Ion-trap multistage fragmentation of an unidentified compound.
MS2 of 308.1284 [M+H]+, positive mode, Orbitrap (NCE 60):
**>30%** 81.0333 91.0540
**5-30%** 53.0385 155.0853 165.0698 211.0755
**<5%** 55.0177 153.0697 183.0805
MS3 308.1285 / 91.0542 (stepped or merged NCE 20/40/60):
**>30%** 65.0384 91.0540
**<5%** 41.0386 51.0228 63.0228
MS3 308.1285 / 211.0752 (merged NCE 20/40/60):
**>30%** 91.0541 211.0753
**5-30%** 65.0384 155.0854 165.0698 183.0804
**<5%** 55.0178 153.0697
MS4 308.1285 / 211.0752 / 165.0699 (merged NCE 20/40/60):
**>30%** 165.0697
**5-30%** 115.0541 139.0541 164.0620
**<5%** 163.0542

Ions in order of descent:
C19H18NO3+, minus C12H11NO3 gives C7H7+
C19H18NO3+, minus C5H7NO gives C14H11O2+, minus CH2O2 gives C13H9+
Formula: C19H17NO3. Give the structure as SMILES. O=C(NCc1ccco1)c1cccc(OCc2ccccc2)c1.
